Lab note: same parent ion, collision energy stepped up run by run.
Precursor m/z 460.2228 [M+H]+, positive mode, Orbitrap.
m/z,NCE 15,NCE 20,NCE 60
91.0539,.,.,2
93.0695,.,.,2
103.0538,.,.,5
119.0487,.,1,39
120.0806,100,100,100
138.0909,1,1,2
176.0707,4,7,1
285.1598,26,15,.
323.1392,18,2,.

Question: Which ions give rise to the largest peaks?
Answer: 323.1392 C19H19N2O3+, 285.1598 C17H21N2O2+, 120.0806 C8H10N+, 119.0487 C8H7O+
Question: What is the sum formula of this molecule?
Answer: C27H29N3O4
Question: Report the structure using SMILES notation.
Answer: CCOc1ccc(NC(=O)C(Cc2ccccc2)NC(=O)CNC(=O)c2ccc(C)cc2)cc1
